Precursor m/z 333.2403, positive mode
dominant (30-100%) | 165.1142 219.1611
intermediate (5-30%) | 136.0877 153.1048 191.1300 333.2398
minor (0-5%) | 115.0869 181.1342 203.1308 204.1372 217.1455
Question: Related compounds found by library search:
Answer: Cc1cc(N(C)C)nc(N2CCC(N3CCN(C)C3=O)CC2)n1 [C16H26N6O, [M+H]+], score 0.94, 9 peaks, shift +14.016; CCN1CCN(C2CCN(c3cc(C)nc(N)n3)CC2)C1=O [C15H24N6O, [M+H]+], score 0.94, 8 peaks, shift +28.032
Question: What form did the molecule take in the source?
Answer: [M+H]+
Question: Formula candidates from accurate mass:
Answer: C19H31F3O (+1.0 ppm), C17H28N6O (+1.7 ppm), C16H33ClN4O (-3.8 ppm), C16H32N2O5 (+5.7 ppm), C19H34F2S (-5.7 ppm); 15 CHNOPSFCl formulas within 10 ppm
Question: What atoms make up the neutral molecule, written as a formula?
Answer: C17H28N6O
Question: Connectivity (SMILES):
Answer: CN(C)c1cc(C)nc(N2CCC(N3CCN(CC)C3=O)CC2)n1
Question: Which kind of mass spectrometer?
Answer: Bruker timsTOF Pro 2
Question: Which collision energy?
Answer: 40 eV
Question: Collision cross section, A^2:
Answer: 180.1
